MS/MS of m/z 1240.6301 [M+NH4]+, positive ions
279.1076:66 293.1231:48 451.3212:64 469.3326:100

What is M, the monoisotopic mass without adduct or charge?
1222.5982
Elemental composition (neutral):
C58H94O27
How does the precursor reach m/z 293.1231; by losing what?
C46H77NO19
Chemical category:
Prenol lipids / Terpene glycosides
Output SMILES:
CC1OC(OC2C(O)COC(OC3C(C)OC(OC4C(OC(=O)C56CCC(C)(C)CC5C5=CCC7C8(C)CC(O)C(OC9OC(CO)C(O)C(O)C9O)C(C)(CO)C8C(O)CC7(C)C5(C)CC6)OCC(O)C4O)C(O)C3O)C2O)C(O)C(O)C1O
Which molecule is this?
Mi-saponin A
Dominant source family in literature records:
Sapotaceae
Instrument:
Orbitrap ID-X
Collision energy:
NCE 15
